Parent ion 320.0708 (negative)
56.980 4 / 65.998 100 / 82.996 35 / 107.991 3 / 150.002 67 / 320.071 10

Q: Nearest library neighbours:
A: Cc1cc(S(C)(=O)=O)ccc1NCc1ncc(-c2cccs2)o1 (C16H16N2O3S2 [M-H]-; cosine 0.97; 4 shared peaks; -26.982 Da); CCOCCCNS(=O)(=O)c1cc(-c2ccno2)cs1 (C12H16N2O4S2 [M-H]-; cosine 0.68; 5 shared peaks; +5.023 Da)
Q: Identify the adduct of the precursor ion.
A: [M-H]-
Q: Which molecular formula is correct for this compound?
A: C14H15N3O4S
Q: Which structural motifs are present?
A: amide; alcohol; piperidine; thiophene
Q: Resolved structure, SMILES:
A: NC(=O)C1(O)CCN(C(=O)c2cc(-c3cccs3)on2)CC1
Q: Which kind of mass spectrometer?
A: Orbitrap ID-X, MSn scans merged into one pseudo-MS2
Q: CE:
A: merged NCE 20/30/40/60
